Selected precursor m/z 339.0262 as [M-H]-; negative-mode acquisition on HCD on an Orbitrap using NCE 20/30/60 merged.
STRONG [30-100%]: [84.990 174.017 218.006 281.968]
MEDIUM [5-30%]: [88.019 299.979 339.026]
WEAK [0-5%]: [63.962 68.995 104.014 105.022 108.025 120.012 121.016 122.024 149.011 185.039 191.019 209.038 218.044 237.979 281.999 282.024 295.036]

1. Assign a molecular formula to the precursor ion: C11H10F3N2O5S-
2. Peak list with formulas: 88.019 C6H2N-, 84.990 CF3O-
3. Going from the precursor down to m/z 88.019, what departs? C5H8F3NO5S
4. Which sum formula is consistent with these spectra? C11H11F3N2O5S
5. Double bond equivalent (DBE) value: 6
6. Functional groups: carboxylic acid; aniline nitrogen; sulfonamide; benzene ring; trifluoromethyl
7. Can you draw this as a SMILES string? O=C(O)c1ccc(OC(F)(F)F)c(NS(=O)(=O)N2CCC2)c1
